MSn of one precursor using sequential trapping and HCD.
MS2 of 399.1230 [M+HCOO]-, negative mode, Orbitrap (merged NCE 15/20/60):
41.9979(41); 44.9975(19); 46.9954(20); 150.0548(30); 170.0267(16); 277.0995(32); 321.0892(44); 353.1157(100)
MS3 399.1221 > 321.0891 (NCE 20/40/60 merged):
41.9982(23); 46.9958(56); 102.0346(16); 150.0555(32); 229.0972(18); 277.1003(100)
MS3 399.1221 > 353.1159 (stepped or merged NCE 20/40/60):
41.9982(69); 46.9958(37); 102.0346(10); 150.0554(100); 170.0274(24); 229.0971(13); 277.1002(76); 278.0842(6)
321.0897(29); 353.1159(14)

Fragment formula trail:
C17H23N2O7S- -(CH2O2)-> C16H21N2O5S-
Q: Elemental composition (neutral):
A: C16H22N2O5S
Q: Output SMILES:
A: COC(=O)C(CCSC)NC(=O)CNC(=O)c1ccc(OC)cc1
